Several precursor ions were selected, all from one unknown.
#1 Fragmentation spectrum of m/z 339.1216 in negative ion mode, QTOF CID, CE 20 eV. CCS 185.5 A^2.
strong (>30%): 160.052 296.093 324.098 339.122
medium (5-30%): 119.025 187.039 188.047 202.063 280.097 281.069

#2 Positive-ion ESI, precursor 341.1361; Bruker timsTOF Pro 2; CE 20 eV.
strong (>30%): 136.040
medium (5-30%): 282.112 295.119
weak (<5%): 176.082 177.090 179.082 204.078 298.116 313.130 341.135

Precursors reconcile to 340.1289 from 339.1216 as [M-H]-, 340.1288 from 341.1361 as [M+H]+.
Which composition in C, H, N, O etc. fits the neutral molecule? C16H16N6O3. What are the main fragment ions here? from the [M+H]+ precursor, 136.040 C7H6NO2+. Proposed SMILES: COc1ccc(NC(=O)c2cccnc2OC)cc1-n1nnnc1C.
